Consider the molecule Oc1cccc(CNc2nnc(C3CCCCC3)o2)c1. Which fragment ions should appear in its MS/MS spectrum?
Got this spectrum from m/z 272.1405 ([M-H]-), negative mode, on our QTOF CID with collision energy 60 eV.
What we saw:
major [30-100%]: 131.037; 145.042
moderate [5-30%]: 90.037; 92.027; 106.042; 132.033; 147.055; 151.086
minor [0-5%]: 92.051; 93.034; 107.052; 117.049; 118.030; 147.079
